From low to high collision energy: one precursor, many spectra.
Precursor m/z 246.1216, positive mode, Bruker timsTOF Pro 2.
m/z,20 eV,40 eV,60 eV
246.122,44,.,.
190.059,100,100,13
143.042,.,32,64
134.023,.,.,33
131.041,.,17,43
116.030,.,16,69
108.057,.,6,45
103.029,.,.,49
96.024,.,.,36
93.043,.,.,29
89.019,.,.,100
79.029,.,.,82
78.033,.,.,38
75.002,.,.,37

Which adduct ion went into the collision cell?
[M+H-H2O]+
Write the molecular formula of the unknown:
C11H16F3N3O
Best-matching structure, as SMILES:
CCCC(O)CNc1nc(C)cc(C(F)(F)F)n1
Best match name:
1-{[4-methyl-6-(trifluoromethyl)pyrimidin-2-yl]amino}pentan-2-ol
